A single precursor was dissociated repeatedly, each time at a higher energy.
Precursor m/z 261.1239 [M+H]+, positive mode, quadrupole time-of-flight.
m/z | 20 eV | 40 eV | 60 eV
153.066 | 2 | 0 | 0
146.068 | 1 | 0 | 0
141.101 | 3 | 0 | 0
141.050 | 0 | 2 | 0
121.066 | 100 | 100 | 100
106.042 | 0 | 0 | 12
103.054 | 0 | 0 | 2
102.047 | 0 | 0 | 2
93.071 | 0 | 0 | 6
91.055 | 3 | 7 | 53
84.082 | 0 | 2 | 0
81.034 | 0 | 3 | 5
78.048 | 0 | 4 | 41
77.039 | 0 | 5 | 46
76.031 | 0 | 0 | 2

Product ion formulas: 121.066 C8H9O+; 106.042 C7H6O+; 91.055 C7H7+; 78.048 C6H6+; 77.039 C6H5+
Provide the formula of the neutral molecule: C14H16N2O3
Please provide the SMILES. c1(OC)ccc(CNC(=O)NCc2ccco2)cc1
